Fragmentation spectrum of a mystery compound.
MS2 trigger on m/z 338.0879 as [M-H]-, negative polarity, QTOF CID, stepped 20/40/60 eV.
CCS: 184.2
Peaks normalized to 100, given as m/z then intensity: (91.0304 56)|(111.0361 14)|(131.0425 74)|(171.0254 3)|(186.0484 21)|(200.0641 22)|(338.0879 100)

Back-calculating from [M-H]-, 338.0879 + 1.0073 yields a neutral mass of 339.0952 Da.
Taking C16H16ClF2N3O from the 74 candidates at 10 ppm (+0.5 ppm error, RDBE 9).
Fragment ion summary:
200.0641 C8H8F2N3O-, loss of C8H7Cl
186.0484 C7H6F2N3O-, loss of C9H9Cl
131.0425 C5H5F2N2-, loss of C11H10ClNO
111.0361 C5H4FN2-, loss of C11H11ClFNO
91.0304 C5H3N2-, loss of C11H12ClF2NO
Substructure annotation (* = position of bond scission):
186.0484 *C(*)NC(=O)c1cn(C)nc1C(F)F
131.0425 *c1cn(C)nc1C(F)F
We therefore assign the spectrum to Cn1cc(C(=O)NC2CC(c3ccccc3Cl)C2)c(C(F)F)n1, a compound of formula C16H16ClF2N3O.
